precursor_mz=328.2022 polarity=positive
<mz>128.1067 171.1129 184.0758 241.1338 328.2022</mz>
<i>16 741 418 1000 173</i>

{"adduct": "[M+H]+", "neutral_mass": "327.1947", "formula": "C19H25N3O2", "smiles": "Cn1cc(-c2ccccc2)cc1C(=O)NCCCN1CCOCC1", "name": "1-METHYL-N-[3-(MORPHOLIN-4-YL)PROPYL]-4-PHENYL-1H-PYRROLE-2-CARBOXAMIDE", "instrument": "Orbitrap ID-X", "collision_energy": "30% (normalized)"}
